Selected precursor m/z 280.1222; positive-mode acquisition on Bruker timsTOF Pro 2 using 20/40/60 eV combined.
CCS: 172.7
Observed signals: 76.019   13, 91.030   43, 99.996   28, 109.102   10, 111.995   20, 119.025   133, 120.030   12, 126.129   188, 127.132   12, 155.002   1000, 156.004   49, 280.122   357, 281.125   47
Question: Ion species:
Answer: [M+H]+
Question: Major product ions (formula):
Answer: 155.002 C6H4ClN2O+; 126.129 C8H16N+; 119.025 C6H3N2O+
Question: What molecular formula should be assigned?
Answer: C14H18ClN3O
Question: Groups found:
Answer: urea; pyridine; pyrrolidine; aryl chloride
Question: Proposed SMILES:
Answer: O=C(Nc1cncc(Cl)c1)N1CCC2(CCCC2)C1
